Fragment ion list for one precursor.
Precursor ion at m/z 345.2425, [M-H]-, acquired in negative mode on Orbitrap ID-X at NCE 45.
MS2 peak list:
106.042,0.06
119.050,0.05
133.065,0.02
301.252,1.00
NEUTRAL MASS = 346.2508
PRECURSOR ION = C22H33O3-
FRAGMENTS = 301.252 C21H33O-, 119.050 C8H7O-, 106.042 C7H6O-
NEUTRAL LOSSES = CO2 (carbon dioxide) to 301.252
FORMULA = C22H34O3
RDBE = 6
CLASS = Benzene and substituted derivatives / Benzoic acids and derivatives
NP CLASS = Polyketides > Aromatic polyketides
GROUPS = carboxylic acid; phenol; benzene ring; long alkyl chain
SMILES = CCCCCCC=CCCCCCCCc1cccc(O)c1C(=O)O
NAME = Ginkgolic acid
